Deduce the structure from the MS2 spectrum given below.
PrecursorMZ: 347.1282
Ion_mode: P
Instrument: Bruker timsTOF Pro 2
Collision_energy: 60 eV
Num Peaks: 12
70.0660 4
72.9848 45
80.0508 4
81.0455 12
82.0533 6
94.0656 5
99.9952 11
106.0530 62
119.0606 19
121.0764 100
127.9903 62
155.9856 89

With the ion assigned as [M+H]+, the free molecule has mass 347.1282 - 1.0073 = 346.1209.
Entry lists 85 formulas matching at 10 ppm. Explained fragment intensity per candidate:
C15H18N6O2S -0.8 ppm, 100%
C16H24Cl2N2O2 -1.6 ppm, 100%
C17H19ClN4O2 +3.7 ppm, 100%
Fragment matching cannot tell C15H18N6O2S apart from C17H19ClN4O2; the correct formula is C17H19ClN4O2 (+3.7 ppm, RDBE 10).
Can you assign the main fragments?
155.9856 C6H3ClNO2+, loss of C11H17N3
127.9903 C5H3ClNO+, loss of C12H17N3O
121.0764 C7H9N2+, loss of C10H11ClN2O2
119.0606 C7H7N2+, loss of C10H13ClN2O2
106.0530 C6H6N2+, loss of C11H14ClN2O2
99.9952 C4H3ClN+, loss of C13H17N3O2
94.0656 C6H8N+, loss of C11H12ClN3O2
82.0533 C4H6N2+, loss of C13H14ClN2O2
81.0455 C4H5N2+, loss of C13H15ClN2O2
Each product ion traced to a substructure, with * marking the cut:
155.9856 *Oc1ncc(C(*)=O)cc1Cl
127.9903 *Oc1ncc(*)cc1Cl
121.0764 *CCCC(*)c1ncc[nH]1
119.0606 *CCCC(*)c1ncc[nH]1
Pretty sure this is O=C(c1cnc(OCC2CC2)c(Cl)c1)N1CCCC1c1ncc[nH]1 - formula checks out as C17H19ClN4O2.
